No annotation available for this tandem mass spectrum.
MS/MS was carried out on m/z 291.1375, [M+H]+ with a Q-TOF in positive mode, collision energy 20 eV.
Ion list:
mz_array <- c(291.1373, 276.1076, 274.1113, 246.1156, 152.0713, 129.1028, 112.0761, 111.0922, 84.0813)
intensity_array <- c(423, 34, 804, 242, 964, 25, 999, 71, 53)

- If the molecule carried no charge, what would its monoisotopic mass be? 290.1300
- Write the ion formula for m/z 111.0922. C6H11N2+
- Elemental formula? C12H22N2O4S
- Substructures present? amide; sulfone; piperidine
- Proposed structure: CC(C)CS(=O)(=O)CC(=O)N1CCCC(C(N)=O)C1
